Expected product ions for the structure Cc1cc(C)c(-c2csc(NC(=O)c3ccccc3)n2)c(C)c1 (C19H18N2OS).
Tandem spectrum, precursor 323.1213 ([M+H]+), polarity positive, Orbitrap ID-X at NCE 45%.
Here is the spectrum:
77.038 (4) C6H5+
95.049 (7)
105.033 (100) C7H5O+
144.093 (2)
